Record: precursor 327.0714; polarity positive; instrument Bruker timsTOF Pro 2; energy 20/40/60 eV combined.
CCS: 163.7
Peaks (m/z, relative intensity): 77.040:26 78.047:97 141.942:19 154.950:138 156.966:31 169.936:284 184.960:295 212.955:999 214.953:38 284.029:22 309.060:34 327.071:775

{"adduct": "[M+H]+", "neutral_mass": "326.0630", "precursor_ion": "C14H20BrN2O2+", "diagnostic_ions": "77.040 = phenyl", "formula": "C14H19BrN2O2", "rdbe": "6", "smiles": "c1(C(=O)N2CCC(CNC)C2)cc(OC)ccc1Br"}
